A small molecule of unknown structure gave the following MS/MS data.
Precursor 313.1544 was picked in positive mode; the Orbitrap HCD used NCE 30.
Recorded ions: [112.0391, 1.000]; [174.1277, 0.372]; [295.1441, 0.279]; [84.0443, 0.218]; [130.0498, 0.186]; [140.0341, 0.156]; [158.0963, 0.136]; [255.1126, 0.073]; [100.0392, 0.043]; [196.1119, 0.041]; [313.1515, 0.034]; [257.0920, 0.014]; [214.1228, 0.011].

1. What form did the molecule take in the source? [M+H]+
2. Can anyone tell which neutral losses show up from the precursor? H2O (water) to 295.1441
3. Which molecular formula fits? C18H20N2O3
4. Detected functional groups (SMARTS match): amide; imide; benzene ring
5. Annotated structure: CC1=CC(C)(C)N(C(=O)CN2C(=O)CCC2=O)c2ccccc21
